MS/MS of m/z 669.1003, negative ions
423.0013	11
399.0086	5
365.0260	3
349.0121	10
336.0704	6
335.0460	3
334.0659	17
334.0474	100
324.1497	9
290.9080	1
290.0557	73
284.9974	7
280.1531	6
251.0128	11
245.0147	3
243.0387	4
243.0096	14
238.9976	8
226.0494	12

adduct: [2M-H]-
formula: C15H11F2N3O2S
instrument: Bruker timsTOF Pro 2
collision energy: stepped 20/40/60 eV
ccs: 204.8
